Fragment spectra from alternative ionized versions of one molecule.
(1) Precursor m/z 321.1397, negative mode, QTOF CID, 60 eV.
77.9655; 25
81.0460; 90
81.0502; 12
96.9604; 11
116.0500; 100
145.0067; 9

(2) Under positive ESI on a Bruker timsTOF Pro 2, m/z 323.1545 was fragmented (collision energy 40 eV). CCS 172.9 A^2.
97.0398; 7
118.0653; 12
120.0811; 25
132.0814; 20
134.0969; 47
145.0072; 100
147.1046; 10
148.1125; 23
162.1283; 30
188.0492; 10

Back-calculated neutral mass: 322.1470 from 321.1397 as [M-H]-, 322.1472 from 323.1545 as [M+H]+.
Question: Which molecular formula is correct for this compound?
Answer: C15H22N4O2S
Question: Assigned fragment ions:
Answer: from the [M-H]- precursor, 145.0067 C4H5N2O2S-; 116.0500 C8H6N-; 81.0460 C4H5N2-; 77.9655 NO2S-
Question: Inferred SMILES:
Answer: CCN(CCNS(=O)(=O)c1cnn(C)c1)c1ccccc1C
Question: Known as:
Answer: N-{2-[ethyl(2-methylphenyl)amino]ethyl}-1-methyl-1H-pyrazole-4-sulfonamide
